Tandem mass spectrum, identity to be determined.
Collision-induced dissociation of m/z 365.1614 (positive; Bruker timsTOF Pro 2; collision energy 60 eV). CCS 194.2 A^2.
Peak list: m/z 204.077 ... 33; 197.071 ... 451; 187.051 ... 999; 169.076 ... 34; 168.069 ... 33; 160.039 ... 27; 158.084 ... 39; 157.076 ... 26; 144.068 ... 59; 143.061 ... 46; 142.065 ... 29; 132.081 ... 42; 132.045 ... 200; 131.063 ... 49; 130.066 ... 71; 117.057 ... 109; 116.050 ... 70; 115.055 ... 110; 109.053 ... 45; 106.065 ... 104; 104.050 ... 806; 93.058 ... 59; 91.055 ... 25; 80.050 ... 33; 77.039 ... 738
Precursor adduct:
[M+H]+
MolecularFormula:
C20H20N4O3
Annotation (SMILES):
C1CN(C(=O)c2nn(-c3ccccc3)cc2OCC)c2cc(C)cnc2O1
